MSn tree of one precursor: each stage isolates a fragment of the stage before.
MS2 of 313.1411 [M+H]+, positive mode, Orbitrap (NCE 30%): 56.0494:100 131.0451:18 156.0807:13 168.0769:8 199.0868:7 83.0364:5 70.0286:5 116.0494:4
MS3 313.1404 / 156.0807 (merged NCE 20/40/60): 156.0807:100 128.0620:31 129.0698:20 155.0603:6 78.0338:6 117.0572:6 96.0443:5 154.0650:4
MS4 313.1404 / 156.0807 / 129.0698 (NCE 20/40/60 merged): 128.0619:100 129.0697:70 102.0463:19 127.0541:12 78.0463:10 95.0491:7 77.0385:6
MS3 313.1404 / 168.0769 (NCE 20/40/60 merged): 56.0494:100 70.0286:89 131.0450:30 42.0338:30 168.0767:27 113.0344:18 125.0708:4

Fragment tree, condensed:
C15H17N6O2+, minus C8H7N3 gives C7H10N3O2+
Suggest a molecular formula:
C15H16N6O2
Canonical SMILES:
C1C(n2cc(-c3ccccc3)nn2)CN1C(=O)N1CCNC1=O
